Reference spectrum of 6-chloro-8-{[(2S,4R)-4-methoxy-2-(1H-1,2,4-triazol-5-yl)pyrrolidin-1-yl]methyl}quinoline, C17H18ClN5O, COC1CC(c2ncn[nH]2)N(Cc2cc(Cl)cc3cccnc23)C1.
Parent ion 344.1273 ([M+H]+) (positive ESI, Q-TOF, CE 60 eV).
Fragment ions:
abundant (> 30 %):
176.0267 [C10H7ClN+]; 141.0577 [C10H7N+]
less abundant (5–30 %):
140.0500 [C10H6N+]
low abundance (≤ 5 %):
114.0469; 135.0673 [C6H7N4+]
